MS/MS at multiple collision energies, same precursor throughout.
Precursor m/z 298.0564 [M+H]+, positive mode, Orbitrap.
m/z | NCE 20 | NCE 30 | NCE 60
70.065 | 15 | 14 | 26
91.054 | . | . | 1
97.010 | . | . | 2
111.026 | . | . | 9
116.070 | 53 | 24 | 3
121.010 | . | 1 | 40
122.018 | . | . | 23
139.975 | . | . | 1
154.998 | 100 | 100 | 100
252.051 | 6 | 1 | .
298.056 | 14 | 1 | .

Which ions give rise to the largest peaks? 154.998 C7H7S2+; 122.018 C7H6S+; 121.010 C7H5S+; 116.070 C5H10NO2+; 70.065 C4H8N+. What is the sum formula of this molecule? C13H15NO3S2. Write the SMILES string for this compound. C1CCC(C(=O)O)N1C(=O)C1SCCc2sccc21.
